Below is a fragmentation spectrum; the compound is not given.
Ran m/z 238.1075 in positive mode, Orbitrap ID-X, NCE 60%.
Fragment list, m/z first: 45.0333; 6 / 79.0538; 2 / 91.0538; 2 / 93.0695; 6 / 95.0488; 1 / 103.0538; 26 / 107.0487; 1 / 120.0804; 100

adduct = [M+H]+
neutral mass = 237.1001
precursor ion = C12H16NO4+
fragments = 120.0804 C8H10N+; 103.0538 C8H7+; 93.0695 C7H9+; 45.0333 C2H5O+
diagnostic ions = 120.0804 = phenylalanine immonium; 91.0538 = benzyl/tropylium
formula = C12H15NO4
rdbe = 6
class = Organic acids and derivatives / Carboxylic acids and derivatives
np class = Amino acids and Peptides > Small peptides > Dipeptides
groups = carboxylic acid; amide; alcohol; benzene ring
smiles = CC(O)C(=O)NC(Cc1ccccc1)C(=O)O
name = N-lactoyl-phenylalanine
